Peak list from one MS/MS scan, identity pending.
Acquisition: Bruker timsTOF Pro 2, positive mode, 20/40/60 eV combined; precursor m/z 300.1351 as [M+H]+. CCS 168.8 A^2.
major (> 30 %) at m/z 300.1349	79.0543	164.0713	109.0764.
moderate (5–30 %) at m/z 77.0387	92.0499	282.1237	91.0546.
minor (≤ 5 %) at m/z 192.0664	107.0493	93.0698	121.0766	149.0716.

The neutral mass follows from [M+H]+ as 300.1351 - 1.0073 = 299.1278 Da.
Formula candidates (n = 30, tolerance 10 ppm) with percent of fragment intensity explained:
C9H17N9OS +0.5 ppm, 97%
C16H17N3O3 +2.8 ppm, 100%
C11H18ClN7O +5.6 ppm, 100%
C10H18N7O2P +6.2 ppm, 98%
C9H14FN9O2 +7.9 ppm, 98%
Tied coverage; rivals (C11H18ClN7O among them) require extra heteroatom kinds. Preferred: C16H17N3O3, +2.8 ppm, RDBE 10.
Peak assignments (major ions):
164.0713 C9H10NO2+, loss of C7H8N2O
109.0764 C6H9N2+, loss of C10H9NO3
92.0499 C6H6N+, loss of C10H12N2O3
79.0543 C6H7+, loss of C10H11N3O3
77.0387 C6H5+, loss of C10H13N3O3
Proposed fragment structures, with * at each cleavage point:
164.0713 *CN1C(=O)C2CC=CCC2C1=O
109.0764 *Nc1cccc(C)n1
92.0499 *c1cccc(C)n1
79.0543 *C1CC=CCC1*
In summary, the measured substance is Cc1cccc(NC(=O)CN2C(=O)C3CC=CCC3C2=O)n1, of composition C16H17N3O3.
